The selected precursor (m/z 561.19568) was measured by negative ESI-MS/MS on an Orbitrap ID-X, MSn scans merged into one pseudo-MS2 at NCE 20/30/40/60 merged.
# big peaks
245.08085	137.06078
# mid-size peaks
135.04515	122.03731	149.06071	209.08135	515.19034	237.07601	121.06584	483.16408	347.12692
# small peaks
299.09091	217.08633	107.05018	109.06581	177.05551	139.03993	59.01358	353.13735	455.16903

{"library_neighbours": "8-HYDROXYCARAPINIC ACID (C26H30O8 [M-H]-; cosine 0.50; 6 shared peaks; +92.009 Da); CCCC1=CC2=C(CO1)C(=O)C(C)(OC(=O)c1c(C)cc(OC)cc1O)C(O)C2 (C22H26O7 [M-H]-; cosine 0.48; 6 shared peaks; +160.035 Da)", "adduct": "[M+HCOO]-", "formula": "C27H32O10", "np_class": "Terpenoids; Triterpenoids; Limonoids", "smiles": "C1(O)C(=O)C2C3(O)CC1(C)C(C(O)C(=O)OC)C3(C)C1CCC3(C)C(c4ccoc4)OC(=O)CC34OC214", "reported_from": "Khaya senegalensis, Khaya ivorensis and others"}
